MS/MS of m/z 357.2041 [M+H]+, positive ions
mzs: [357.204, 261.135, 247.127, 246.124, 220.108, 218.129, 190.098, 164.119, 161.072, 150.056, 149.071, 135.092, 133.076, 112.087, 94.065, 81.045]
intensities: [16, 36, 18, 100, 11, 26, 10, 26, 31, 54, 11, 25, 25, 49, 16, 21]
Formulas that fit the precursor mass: C16H33ClO6 (+0.7 ppm), C18H24N6O2 (+2.1 ppm), C19H29FO5 (-8.6 ppm), C18H29FN2O2S (+9.7 ppm); 48 CHNOPSFCl formulas within 10 ppm. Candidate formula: C18H24N6O2. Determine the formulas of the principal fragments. 261.135 C13H17N4O2+, 246.124 C13H16N3O2+, 218.129 C12H16N3O+, 164.119 C9H14N3+, 161.072 C9H9N2O+, 150.056 C8H8NO2+, 135.092 C8H11N2+, 112.087 C5H10N3+. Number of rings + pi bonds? 10. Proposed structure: Cc1c(C2C(C(=O)N(C)Cc3ncc[nH]3)CC(=O)N2C2CC2)cnn1C. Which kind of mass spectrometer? Bruker timsTOF Pro 2. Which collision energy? 20/40/60 eV combined. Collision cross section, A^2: 187.9.
